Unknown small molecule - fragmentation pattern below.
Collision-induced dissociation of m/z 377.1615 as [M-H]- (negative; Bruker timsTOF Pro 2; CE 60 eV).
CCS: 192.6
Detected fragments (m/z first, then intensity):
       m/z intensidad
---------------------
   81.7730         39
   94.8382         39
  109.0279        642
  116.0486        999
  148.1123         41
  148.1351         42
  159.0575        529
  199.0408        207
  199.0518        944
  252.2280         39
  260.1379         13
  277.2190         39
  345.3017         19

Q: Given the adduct [M-H]-, what is the neutral mass? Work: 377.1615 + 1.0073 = 378.1688 Da.
My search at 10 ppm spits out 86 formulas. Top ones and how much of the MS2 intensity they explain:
C21H22N4O3 -1.1 ppm, 95%
C15H23N8O2P +1.6 ppm, 95%
C14H19FN10O2 +3.0 ppm, 95%
Candidate C21H22N4O3 preferred (-1.1 ppm, RDBE 13); candidates such as C15H23N8O2P achieve the same coverage only with more heteroatom kinds.
Peak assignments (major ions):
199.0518 C11H7N2O2-, loss of C10H14N2O
159.0575 C9H7N2O-, loss of C12H14N2O2
148.1123 C10H14N-, loss of C11H7N3O3
116.0486 C8H6N-, loss of C13H15N3O3
Putative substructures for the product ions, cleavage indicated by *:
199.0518 *C(=O)CNC(=O)c1cccc2[nH]ccc12
159.0575 *NC(=O)c1cccc2[nH]ccc12
116.0486 *c1cccc2[nH]ccc12
Identified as N-benzyl-2-[(1H-indol-4-yl)formamido]-N-[(methylcarbamoyl)methyl]acetamide (C21H22N4O3); SMILES: c1cccc(CN(CC(=O)NC)C(=O)CNC(=O)c2cccc3[nH]ccc23)c1
